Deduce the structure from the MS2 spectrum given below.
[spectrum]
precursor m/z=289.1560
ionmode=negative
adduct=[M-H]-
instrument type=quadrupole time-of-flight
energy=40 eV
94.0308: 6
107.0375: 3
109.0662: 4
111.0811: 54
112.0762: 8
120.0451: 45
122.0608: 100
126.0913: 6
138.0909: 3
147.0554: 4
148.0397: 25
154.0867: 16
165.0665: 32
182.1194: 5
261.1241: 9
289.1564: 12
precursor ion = C16H21N2O3-
formula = C16H22N2O3
rdbe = 7
groups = amide; alcohol; pyridine; pyrrolidine
name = 5-(3-{4-hydroxy-1-azaspiro[4.4]nonan-1-yl}-3-oxopropyl)-1,2-dihydropyridin-2-one
smiles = C(CC(=O)N1CCC(O)C12CCCC2)c1ccc(=O)[nH]c1
